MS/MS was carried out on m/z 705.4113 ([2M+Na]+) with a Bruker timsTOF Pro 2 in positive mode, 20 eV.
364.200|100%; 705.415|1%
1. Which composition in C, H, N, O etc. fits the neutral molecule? C20H27N3O2
2. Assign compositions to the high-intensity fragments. 364.200 C20H27N3NaO2+
